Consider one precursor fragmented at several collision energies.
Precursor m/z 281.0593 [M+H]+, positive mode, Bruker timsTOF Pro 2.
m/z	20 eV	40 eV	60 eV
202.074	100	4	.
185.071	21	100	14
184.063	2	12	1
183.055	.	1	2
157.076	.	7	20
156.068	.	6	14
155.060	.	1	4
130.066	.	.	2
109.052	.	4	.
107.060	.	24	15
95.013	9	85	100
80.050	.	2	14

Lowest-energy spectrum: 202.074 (C11H10N2O2+) on top. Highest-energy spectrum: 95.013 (C5H3O2+) on top.
Formula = C12H12N2O4S
Smiles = CS(=O)(=O)Nc1ccccc1NC(=O)c1ccco1
